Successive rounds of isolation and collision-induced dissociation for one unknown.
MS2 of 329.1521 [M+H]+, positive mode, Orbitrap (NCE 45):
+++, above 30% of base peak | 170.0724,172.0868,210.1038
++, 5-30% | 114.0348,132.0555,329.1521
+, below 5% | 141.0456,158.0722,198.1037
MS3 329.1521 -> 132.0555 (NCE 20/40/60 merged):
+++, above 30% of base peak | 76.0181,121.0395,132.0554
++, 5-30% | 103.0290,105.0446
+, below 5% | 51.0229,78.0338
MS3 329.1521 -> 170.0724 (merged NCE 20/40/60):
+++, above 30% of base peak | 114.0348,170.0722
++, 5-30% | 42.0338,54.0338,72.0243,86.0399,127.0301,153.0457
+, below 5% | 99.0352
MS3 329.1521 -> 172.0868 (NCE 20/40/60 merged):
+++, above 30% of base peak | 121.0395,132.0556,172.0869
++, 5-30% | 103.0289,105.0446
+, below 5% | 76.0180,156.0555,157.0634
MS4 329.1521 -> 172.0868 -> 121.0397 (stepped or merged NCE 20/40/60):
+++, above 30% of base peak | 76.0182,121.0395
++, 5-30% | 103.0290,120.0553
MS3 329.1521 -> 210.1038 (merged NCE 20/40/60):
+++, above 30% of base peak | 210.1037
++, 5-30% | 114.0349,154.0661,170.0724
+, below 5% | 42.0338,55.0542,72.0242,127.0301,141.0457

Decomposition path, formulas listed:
C16H18FN6O+ -(C9H12FN3O)-> C7H6N3+
C16H18FN6O+ -(C9H9N3)-> C7H9FN3O+
C16H18FN6O+ -(C6H8FN3O)-> C10H10N3+
C16H18FN6O+ -(C6H5N3)-> C10H13FN3O+
{"formula": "C16H17FN6O", "smiles": "Cc1nc(N(C)CC2CN(c3ccc(C#N)cn3)C2)[nH]c(=O)c1F"}
